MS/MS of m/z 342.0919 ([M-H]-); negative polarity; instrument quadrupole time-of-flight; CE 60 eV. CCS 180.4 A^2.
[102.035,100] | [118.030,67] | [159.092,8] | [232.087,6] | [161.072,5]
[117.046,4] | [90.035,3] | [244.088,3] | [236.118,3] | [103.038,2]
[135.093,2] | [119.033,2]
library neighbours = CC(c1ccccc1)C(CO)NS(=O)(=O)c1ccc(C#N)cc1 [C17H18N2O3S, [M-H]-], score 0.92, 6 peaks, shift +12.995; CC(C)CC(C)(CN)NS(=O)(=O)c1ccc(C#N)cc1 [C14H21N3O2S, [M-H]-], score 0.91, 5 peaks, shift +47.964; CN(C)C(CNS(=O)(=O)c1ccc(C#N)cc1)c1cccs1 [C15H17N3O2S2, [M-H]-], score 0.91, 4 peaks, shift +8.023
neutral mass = 343.0991
candidate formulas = C17H17N3O3S (+0.3 ppm), C15H11F2N7O (-0.4 ppm), C13H17N3O8 (-7.0 ppm), C12H23FNO5PS (-7.8 ppm), C14H18ClF4NO2 (+8.6 ppm); 75 CHNOPSFCl formulas within 10 ppm
formula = C17H17N3O3S
smiles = CC(=O)Nc1c(C)ccc(NS(=O)(=O)c2ccc(C#N)cc2)c1C
